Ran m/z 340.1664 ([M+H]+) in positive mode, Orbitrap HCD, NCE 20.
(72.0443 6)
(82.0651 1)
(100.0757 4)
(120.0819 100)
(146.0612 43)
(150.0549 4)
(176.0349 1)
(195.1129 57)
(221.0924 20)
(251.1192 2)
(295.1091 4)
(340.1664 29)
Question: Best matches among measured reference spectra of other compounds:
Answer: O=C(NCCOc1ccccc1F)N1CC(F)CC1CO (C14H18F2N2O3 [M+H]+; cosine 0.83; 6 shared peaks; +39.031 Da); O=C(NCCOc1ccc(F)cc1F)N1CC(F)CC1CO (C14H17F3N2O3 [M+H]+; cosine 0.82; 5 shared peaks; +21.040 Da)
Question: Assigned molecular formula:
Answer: C16H22FN3O4
Question: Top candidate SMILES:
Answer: COc1cc(C(=O)N(C)C)ccc1NC(=O)N1CCC(F)(CO)C1
